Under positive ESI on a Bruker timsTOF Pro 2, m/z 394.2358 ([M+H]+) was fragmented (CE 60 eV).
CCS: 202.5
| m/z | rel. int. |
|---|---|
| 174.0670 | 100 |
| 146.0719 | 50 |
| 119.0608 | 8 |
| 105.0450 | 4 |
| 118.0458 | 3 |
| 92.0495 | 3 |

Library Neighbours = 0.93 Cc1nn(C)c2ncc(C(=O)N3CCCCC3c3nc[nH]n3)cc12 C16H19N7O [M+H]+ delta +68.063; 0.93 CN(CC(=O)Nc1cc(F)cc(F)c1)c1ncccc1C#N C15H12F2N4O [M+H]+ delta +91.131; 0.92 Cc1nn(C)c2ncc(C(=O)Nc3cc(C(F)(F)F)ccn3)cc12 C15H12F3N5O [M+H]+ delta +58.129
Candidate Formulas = C19H36ClNO5 (+0.8 ppm), C21H27N7O (+2.1 ppm), C19H37FNO2PS (+4.7 ppm); 45 CHNOPSFCl formulas within 10 ppm
Formula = C21H27N7O
Fragments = 174.0670 C9H8N3O+; 146.0719 C8H8N3+; 119.0608 C7H7N2+; 105.0450 C6H5N2+
Groups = amide, pyridine, piperidine, pyrazole
Smiles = Cc1nn(C)c2ncc(C(=O)N3CCCC(c4nnc5n4CCCCC5)C3)cc12
